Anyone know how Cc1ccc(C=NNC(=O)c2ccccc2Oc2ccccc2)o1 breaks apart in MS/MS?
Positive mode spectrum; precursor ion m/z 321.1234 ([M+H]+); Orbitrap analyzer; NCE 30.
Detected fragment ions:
ion at 197.0597, 100 / ion at 108.0443, 8 / ion at 303.1129, 7 / ion at 194.0601, 3 / ion at 321.1233, 3 / ion at 221.0711, 3 /
ion at 239.0816, 2
